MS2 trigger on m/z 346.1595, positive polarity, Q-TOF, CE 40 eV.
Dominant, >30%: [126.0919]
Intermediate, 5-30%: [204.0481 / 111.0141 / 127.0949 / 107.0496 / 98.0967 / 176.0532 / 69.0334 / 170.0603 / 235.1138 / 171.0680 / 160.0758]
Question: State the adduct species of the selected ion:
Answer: [M+H]+
Question: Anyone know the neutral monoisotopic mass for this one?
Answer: 345.1511
Question: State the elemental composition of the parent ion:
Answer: C18H24N3O2S+
Question: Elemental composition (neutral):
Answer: C18H23N3O2S
Question: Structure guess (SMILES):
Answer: CC(CN1CCCC1=O)NCc1csc(COc2ccccc2)n1
